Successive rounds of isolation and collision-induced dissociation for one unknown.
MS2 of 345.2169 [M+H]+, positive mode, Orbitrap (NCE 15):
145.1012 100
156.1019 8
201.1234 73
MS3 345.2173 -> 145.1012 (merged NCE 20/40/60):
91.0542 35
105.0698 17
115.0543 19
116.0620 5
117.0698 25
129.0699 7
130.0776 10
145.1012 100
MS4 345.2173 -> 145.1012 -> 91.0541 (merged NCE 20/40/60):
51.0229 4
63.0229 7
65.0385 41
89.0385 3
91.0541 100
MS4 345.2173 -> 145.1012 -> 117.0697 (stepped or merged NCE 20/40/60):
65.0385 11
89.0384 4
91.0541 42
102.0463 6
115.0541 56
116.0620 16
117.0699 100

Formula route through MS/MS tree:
C20H29N2O3+ -(C9H16N2O3)-> C11H13+ -(C4H6)-> C7H7+
C20H29N2O3+ -(C9H16N2O3)-> C11H13+ -(C2H4)-> C9H9+
Best-fit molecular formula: C20H28N2O3
Structure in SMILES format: CC1CC(CO)CN(C(=O)C(=O)NC2CC(C)(C)c3ccccc32)C1
